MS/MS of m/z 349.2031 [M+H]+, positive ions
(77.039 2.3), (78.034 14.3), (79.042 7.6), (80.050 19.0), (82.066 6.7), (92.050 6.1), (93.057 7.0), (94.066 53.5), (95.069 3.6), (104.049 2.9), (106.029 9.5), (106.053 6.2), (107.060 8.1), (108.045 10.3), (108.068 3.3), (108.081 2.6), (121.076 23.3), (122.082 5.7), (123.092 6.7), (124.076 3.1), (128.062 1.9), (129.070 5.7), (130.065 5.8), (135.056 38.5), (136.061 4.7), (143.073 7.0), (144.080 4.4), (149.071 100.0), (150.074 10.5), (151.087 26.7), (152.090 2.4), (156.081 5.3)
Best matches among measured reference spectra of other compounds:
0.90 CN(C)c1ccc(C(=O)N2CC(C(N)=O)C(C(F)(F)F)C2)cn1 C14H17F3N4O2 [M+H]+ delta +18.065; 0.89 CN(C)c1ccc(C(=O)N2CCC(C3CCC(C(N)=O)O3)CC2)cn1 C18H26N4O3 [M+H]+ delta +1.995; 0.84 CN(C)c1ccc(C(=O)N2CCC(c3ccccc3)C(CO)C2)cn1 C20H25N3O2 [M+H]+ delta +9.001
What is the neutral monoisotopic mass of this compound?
348.1950
Elemental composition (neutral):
C21H24N4O
Translate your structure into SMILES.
CN(C)c1ccc(C(=O)N2CCC(c3cc4ccccc4[nH]3)CC2)cn1
Instrument:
Bruker timsTOF Pro 2
Energy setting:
60 eV
CCS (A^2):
177.8
